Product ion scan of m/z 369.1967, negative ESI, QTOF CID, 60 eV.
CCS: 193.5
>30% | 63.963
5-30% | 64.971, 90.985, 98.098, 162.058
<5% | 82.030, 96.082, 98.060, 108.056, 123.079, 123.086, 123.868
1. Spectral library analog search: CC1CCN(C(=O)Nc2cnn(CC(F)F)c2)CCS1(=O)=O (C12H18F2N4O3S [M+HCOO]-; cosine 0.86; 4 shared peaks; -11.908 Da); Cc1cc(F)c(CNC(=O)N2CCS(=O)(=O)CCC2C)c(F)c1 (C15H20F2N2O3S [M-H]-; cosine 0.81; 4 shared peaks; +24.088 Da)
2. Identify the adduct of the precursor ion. [M-H]-
3. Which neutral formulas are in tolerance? C17H30N4O3S (+0.3 ppm), C20H26F4N2 (+2.1 ppm), C12H25F3N8O2 (-3.5 ppm), C11H28FN8O3P (+9.1 ppm); 52 CHNOPSFCl formulas within 10 ppm
4. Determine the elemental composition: C17H30N4O3S
5. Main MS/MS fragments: 162.058 C6H12NO2S-; 98.098 C6H12N-; 90.985 C2H3O2S-; 64.971 HO2S-; 63.963 O2S-
6. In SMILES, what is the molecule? CC(C)Cn1ncc(NC(=O)N2CCS(=O)(=O)CC(C)C2)c1C(C)C
